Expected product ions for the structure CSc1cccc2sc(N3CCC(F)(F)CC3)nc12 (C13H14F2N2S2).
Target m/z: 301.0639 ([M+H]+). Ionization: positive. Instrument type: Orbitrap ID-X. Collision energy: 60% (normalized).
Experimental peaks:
mz = np.array([80.0492, 120.0617, 135.0135, 162.0243, 166.9857, 189.0479, 193.9966, 209.0201, 214.0559, 221.0202, 246.0280, 257.0012, 286.0407, 301.0641])
intensity = np.array([5, 15, 10, 7, 31, 20, 14, 100, 10, 31, 8, 4, 14, 9])
ion = ["C5H6N+", "C5H8F2N+", "C7H5NS+", "C8H6N2S+", "C7H5NS2+", "C10H9N2S+", "C8H6N2S2+", "C9H9N2S2+", "C12H10N2S+", "C10H9N2S2+", "C12H10N2S2+", "C10H7F2N2S2+", "C12H12F2N2S2+", "C13H15F2N2S2+"]
